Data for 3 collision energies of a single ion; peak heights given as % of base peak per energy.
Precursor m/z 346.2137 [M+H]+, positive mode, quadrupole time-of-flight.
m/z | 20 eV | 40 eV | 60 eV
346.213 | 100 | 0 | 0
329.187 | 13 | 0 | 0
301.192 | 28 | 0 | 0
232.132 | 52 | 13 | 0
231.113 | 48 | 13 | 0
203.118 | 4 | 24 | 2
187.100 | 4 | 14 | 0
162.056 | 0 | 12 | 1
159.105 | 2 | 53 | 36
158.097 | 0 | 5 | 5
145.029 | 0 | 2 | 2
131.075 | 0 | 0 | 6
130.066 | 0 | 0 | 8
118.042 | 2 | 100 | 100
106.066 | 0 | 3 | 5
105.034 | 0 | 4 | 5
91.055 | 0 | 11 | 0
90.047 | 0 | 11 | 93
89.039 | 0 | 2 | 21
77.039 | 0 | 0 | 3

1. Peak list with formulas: 329.187 C19H25N2O3+, 301.192 C18H25N2O2+, 232.132 C14H18NO2+, 231.113 C13H15N2O2+, 203.118 C12H15N2O+, 187.100 C12H13NO+, 159.105 C11H13N+, 91.055 C7H7+
2. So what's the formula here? C19H27N3O3
3. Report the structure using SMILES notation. CC1CN(Cc2ccc(C(=O)N3CCCC3C(N)=O)cc2)CC(C)O1
